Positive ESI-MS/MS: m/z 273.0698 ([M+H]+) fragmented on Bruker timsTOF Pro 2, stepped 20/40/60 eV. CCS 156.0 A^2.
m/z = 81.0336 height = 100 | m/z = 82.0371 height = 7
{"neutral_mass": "272.0619", "formula": "C14H12N2O2S", "precursor_ion": "C14H13N2O2S+", "smiles": "CSc1nc2ccccc2c(=O)n1Cc1ccco1"}
